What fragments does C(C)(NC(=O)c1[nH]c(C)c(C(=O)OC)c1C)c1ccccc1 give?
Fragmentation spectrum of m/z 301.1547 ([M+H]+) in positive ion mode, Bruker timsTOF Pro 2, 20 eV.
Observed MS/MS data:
peak_list:
- [105.0705, 0.92, "C8H9+"]
- [122.0605, 0.02, "C7H8NO+"]
- [154.0869, 0.06, "C8H12NO2+"]
- [180.0661, 0.35, "C9H10NO3+"]
- [197.0929, 1.00, "C9H13N2O3+"]
- [301.1558, 0.14, "C17H21N2O3+"]
CCS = 172.1
